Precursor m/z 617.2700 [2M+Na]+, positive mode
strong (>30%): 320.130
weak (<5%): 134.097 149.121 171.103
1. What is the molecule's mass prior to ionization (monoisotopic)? 297.1399
2. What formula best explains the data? C15H23NO3S
3. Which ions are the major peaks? 320.130 C15H23NNaO3S+
4. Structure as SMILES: CC(C)(C)c1ccc(NS(=O)(=O)CC2CCCO2)cc1
5. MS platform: Bruker timsTOF Pro 2
6. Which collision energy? 60 eV
7. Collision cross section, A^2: 259.5
